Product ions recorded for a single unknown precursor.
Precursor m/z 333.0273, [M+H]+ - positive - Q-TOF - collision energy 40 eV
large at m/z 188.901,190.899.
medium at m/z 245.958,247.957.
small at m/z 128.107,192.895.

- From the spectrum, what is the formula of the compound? C12H17BrN2O2S
- Suggested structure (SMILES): CC(CNC(=O)c1csc(Br)c1)N1CCOCC1
